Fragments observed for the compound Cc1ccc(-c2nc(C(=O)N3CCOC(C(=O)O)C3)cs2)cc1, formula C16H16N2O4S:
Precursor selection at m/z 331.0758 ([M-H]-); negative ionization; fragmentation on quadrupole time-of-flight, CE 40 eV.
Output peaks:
peakList <- data.frame(x = c(174.038, 86.026, 200.052, 170.028, 243.058, 271.057),
  y = c(100, 6, 6, 3, 3, 2),
  ann = c("C10H8NS-", "C3H4NO2-", NA, NA, "C13H11N2OS-", "C14H11N2O2S-"))
